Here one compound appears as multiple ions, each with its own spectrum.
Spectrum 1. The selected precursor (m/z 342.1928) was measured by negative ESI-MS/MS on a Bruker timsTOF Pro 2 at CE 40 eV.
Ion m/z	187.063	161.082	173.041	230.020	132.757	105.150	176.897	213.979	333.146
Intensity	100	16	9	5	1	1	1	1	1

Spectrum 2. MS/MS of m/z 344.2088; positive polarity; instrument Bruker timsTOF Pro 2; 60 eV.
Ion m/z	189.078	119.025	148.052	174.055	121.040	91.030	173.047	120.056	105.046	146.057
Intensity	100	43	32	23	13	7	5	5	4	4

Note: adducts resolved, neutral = 343.2001 from 342.1928 as [M-H]-; 343.2015 from 344.2088 as [M+H]+.
formula: C18H25N5O2
fragments: from the [M+H]+ precursor, 189.078 C9H9N4O+, 173.047 C8H5N4O+, 121.040 C6H5N2O+, 105.046 C6H5N2+
smiles: O(C1CCC1)C1CCN(C(=O)Nc2cnc3c(c2)c(C)nn3C)CC1
